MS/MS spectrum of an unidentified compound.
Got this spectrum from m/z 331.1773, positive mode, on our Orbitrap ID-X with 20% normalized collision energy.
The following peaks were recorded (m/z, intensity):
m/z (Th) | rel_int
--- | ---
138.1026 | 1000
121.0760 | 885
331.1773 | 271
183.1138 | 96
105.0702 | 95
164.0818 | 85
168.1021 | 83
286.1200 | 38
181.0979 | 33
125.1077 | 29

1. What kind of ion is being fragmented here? [M+H]+
2. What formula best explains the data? C17H22N4O3
3. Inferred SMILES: CCOc1ccc(NC(=O)NC2CCc3[nH]ncc3C2)cc1OC
